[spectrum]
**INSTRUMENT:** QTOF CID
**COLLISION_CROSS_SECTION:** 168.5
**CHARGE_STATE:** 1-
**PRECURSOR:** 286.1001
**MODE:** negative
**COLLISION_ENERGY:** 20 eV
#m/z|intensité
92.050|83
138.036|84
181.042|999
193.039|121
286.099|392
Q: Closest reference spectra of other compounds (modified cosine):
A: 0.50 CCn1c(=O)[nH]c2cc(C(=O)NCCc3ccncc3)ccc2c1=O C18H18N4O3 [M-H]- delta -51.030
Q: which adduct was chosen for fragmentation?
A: [M-H]-
Q: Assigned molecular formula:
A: C15H14FN3O2
Q: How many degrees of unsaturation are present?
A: 10
Q: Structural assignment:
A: NC(=O)c1cc(F)cc(C(=O)NCCc2ccccn2)c1
